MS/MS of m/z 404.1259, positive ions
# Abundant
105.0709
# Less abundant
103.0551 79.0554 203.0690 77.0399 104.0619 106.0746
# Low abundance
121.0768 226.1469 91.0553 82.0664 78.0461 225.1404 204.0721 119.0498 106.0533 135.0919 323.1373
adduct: [M+H]+
candidate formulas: C17H20F3N3O3S (+2.2 ppm), C10H21F4N3O9 (-6.9 ppm), C17H26NO6PS (-8.0 ppm); 159 CHNOPSFCl formulas within 10 ppm
formula: C17H20F3N3O3S
smiles: O=S(=O)(NCc1cccc(COCC(F)(F)F)c1)c1cn2c(n1)CCCC2
name: N-({3-[(2,2,2-trifluoroethoxy)methyl]phenyl}methyl)-5H,6H,7H,8H-imidazo[1,2-a]pyridine-2-sulfonamide
instrument: Bruker timsTOF Pro 2
collision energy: 60 eV
ccs: 179.2
